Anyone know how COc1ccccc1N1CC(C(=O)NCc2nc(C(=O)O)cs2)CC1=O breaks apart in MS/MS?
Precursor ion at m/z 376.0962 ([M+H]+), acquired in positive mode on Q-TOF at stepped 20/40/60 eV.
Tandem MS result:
120.0448:25[C7H6NO+] 121.0527:35[C7H7NO+] 130.0658:4[C9H8N+] 136.0765:100[C8H10NO+] 162.0920:6[C10H12NO+] 241.0278:5[C9H9N2O4S+] 358.0863:7[C17H16N3O4S+] 376.0967:54[C17H18N3O5S+]
CCS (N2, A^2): 179.3
